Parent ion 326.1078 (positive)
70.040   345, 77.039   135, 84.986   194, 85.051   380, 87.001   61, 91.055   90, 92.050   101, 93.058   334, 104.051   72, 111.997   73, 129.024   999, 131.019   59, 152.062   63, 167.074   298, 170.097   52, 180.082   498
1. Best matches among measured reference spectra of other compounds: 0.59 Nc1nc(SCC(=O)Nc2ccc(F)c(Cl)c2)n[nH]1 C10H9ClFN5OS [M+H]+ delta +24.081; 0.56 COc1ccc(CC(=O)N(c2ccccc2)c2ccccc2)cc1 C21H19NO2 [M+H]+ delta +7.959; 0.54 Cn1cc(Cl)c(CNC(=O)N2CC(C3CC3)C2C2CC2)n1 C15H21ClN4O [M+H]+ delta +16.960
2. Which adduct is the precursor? [M+H]+
3. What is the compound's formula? C16H15N5OS
4. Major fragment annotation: 180.082 C13H10N+; 129.024 C3H5N4S+; 85.051 C2H5N4+
5. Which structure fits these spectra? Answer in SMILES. c1cc(-c2ccccc2)ccc1NC(=O)CSc1nnc(N)[nH]1
6. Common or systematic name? 2-[(5-amino-4H-1,2,4-triazol-3-yl)sulfanyl]-N-{[1,1'-biphenyl]-4-yl}acetamide
7. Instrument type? Bruker timsTOF Pro 2
8. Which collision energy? 60 eV
9. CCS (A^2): 180.5
